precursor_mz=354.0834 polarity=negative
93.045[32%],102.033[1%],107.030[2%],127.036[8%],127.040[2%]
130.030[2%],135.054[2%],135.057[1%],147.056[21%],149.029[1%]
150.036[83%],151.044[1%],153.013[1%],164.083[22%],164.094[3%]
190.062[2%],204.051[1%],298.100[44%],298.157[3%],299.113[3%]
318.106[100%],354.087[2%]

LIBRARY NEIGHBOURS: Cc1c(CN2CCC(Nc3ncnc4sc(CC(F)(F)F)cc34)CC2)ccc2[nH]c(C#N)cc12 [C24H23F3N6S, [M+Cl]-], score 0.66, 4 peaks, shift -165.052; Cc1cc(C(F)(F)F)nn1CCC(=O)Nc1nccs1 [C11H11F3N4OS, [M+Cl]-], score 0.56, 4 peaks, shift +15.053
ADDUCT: [M+Cl]-
CANDIDATE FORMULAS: C10H23ClFN3O3S (+2.3 ppm), C16H15F2N3O2 (+2.4 ppm), C11H24ClFNO4P (+7.7 ppm), C13H19F2N3O2S (-8.2 ppm), C22H13N3 (+9.6 ppm); 49 CHNOPSFCl formulas within 10 ppm
FORMULA: C16H15F2N3O2
FRAGMENTS: 318.106 C16H14F2N3O2-; 298.100 C16H13FN3O2-; 164.083 C8H10N3O-; 150.036 C8H5FNO-; 93.045 C5H5N2-
SMILES: O=C(Cc1c(F)cccc1F)NCCC(=O)Nc1ccncc1
INSTRUMENT: Bruker timsTOF Pro 2
COLLISION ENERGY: stepped 20/40/60 eV
CCS: 250.0
